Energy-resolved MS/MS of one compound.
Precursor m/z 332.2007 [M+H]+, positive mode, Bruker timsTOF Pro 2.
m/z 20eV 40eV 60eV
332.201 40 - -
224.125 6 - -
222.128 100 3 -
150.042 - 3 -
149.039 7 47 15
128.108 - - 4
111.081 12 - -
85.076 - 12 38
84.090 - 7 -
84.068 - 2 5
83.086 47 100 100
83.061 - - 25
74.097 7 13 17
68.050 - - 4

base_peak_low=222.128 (C8H20N3O2S+); base_peak_high=83.086 (C6H11+)
1. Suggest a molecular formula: C15H29N3O3S
2. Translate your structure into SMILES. CCN(CC)S(=O)(=O)N1CCN(C(=O)C2CCCCC2)CC1
3. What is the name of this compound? 4-cyclohexanecarbonyl-N,N-diethylpiperazine-1-sulfonamide
